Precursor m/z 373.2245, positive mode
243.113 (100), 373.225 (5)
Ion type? [M+H]+
Empirical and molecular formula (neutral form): C20H28N4O3
Unsaturation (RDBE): 9
Enter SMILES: CN1CCOC(CNCc2cn(C)nc2-c2ccc3c(c2)OCCCO3)C1
Instrument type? Bruker timsTOF Pro 2
CE: 20 eV
CCS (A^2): 186.1
